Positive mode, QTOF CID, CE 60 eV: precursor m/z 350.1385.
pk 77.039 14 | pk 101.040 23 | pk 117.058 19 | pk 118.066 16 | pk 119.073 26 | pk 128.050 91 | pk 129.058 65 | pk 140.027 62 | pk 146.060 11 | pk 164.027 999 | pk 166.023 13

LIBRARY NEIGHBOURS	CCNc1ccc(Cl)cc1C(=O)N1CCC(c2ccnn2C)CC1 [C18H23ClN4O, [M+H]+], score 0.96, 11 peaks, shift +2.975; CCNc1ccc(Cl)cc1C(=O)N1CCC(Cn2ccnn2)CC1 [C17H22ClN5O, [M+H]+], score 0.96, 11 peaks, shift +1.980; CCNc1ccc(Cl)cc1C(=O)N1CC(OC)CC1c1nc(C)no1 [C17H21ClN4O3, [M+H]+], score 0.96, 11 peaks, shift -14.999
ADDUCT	[M+H]+
FORMULA	C16H20ClN5O2
GROUPS	amide, aniline nitrogen, benzene ring, morpholine, aryl chloride
SMILES	CCNc1ccc(Cl)cc1C(=O)N1CCOC(c2nc(C)n[nH]2)C1
